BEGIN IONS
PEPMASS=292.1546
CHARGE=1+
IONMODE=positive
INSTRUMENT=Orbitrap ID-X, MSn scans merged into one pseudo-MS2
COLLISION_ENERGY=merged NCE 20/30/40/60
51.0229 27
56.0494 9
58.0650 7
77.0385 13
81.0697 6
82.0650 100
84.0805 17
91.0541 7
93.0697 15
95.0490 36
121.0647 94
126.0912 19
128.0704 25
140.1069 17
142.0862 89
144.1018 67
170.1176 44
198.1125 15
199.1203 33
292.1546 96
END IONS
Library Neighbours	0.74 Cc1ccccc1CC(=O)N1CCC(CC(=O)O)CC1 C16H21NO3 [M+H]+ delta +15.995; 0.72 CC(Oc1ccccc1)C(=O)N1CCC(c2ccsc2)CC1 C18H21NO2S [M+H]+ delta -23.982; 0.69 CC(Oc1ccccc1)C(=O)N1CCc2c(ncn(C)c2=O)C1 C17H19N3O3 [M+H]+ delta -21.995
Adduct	[M+H]+
Formula	C16H21NO4
Precursor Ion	C16H22NO4+
Fragments	142.0862 C7H12NO2+; 121.0647 C8H9O+; 82.0650 C5H8N+
Smiles	CC(Oc1ccccc1)C(=O)N1CCC(CC(=O)O)CC1
